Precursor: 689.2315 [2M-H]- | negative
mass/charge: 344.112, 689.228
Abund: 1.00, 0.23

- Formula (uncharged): C16H18F3NO4
- Write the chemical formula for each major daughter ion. 344.112 C16H17F3NO4-
- Instrument: Bruker timsTOF Pro 2
- Collision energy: 20 eV
- CCS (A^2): 238.0
